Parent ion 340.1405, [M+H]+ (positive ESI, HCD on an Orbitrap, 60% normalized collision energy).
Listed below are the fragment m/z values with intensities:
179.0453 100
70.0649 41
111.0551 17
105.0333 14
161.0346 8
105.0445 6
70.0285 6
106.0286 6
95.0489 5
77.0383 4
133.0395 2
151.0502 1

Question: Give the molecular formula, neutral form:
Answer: C17H17N5O3
Question: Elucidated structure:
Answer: Cc1nccc(OC2CCN(C(=O)c3cc(-c4ccco4)[nH]n3)C2)n1
